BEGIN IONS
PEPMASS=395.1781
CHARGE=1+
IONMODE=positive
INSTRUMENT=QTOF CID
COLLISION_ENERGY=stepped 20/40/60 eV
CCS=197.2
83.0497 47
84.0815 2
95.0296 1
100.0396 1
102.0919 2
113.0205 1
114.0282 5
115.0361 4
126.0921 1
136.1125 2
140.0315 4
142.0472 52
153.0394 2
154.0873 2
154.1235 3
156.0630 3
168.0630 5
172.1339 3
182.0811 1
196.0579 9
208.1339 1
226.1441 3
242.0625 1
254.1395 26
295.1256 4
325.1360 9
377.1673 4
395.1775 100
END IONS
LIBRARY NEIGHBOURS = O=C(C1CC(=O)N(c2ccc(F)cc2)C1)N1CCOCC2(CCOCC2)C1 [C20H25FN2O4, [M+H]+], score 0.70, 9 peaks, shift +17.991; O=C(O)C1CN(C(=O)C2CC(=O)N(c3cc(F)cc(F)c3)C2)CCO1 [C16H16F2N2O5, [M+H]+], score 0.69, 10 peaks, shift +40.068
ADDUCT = [M+H]+
NEUTRAL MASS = 394.1704
FORMULA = C20H24F2N2O4
PRECURSOR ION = C20H25F2N2O4+
GROUPS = amide, lactam, benzene ring, morpholine, aryl fluoride
SMILES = CCC1CN(C(=O)C2CC(=O)N(c3cc(F)cc(F)c3)C2)CC2(CCOC2)O1
